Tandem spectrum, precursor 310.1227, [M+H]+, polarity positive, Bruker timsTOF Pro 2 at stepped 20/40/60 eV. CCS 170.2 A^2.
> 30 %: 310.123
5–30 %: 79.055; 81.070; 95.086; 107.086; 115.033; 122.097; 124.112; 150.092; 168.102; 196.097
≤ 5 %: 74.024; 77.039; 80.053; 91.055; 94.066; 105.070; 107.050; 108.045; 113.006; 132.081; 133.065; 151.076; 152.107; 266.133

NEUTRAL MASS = 309.1147
PRECURSOR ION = C14H20N3O3S+
FRAGMENTS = 168.102 C9H14NO2+, 150.092 C9H12NO+, 122.097 C8H12N+, 115.033 C4H7N2S+, 79.055 C6H7+
FORMULA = C14H19N3O3S
RDBE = 7
GROUPS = carboxylic acid; amide; pyrrolidine
SMILES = CCc1nnsc1C(=O)N1C(C(=O)O)CC2CCCCC21
NAME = 1-(4-ethyl-1,2,3-thiadiazole-5-carbonyl)-octahydro-1H-indole-2-carboxylic acid
